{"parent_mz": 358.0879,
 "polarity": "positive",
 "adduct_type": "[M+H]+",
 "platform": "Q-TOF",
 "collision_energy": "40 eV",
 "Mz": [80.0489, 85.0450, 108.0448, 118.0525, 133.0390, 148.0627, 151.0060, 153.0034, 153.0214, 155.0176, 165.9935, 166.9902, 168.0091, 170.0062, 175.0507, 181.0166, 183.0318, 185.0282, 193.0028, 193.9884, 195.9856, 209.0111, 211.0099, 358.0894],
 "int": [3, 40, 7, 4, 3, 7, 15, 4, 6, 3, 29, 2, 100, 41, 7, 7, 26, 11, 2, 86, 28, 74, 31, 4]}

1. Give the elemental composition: C14H14ClF2N5O2
2. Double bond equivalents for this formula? 9
3. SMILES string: COc1cc(-n2cnnn2)c(Cl)cc1C(=O)NC1CCCC1(F)F
